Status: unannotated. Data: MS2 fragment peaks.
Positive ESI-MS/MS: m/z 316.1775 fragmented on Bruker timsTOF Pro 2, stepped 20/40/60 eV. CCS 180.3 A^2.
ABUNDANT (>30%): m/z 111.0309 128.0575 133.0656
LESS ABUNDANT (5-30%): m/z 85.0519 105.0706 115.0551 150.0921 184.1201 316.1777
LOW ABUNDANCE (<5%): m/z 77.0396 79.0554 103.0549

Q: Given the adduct [M+H]+, what is the neutral mass? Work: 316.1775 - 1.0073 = 315.1702 Da.
Considering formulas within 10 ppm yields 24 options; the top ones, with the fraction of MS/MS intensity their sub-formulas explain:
C13H22FN5O3 -1.4 ppm, 98%
C16H21N5O2 +2.2 ppm, 100%
C13H25N5O2S -8.5 ppm, 98%
The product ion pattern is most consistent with C16H21N5O2 (mass error +2.2 ppm, RDBE 9).
Annotated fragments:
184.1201 C7H14N5O+, loss of C9H8O
133.0656 C9H9O+, loss of C7H13N5O
128.0575 C3H6N5O+, loss of C13H16O
111.0309 C3H3N4O+, loss of C13H19NO
85.0519 C2H5N4+, loss of C14H17NO2
Each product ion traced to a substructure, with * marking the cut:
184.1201 *NC(=O)Nc1ncn(C(C)(C)C)n1
133.0656 *C1c2ccccc2CC1O
128.0575 *NC(=O)Nc1ncn(*)n1
111.0309 *C(=O)Nc1ncn(*)n1
Hit: 3-(1-tert-butyl-1H-1,2,4-triazol-3-yl)-1-[(1S,2R)-2-hydroxy-2,3-dihydro-1H-inden-1-yl]urea, C16H21N5O2, CC(C)(C)n1cnc(NC(=O)NC2c3ccccc3CC2O)n1
